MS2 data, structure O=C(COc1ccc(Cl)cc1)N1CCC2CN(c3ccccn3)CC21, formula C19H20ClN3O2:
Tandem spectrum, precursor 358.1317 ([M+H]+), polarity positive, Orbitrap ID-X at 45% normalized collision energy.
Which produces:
peak_mz = 358.131, 188.118, 173.107, 172.099, 159.091, 145.076, 137.083, 119.060, 109.088, 107.060, 96.081, 95.073
Intensity = 31, 33, 12, 25, 77, 100, 26, 19, 10, 38, 17, 23
